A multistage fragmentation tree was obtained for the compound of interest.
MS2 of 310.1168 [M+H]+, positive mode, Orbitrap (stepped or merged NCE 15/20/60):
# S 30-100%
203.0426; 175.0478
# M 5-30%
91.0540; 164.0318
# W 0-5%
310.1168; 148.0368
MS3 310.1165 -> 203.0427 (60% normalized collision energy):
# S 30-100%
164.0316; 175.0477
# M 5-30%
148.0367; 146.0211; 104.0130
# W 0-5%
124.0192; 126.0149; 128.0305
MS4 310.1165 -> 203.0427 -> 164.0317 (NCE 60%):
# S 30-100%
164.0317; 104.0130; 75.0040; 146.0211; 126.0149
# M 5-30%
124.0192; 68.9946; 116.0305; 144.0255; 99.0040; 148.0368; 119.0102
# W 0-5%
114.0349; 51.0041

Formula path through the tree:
C15H15F3N3O+ -(C7H9N)-> C8H6F3N2O+ -(C2HN)-> C6H5F3NO+
Question: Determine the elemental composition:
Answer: C15H14F3N3O
Question: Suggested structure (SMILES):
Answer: c1ccccc1CNC(=O)CNc1ccc(C(F)(F)F)cn1
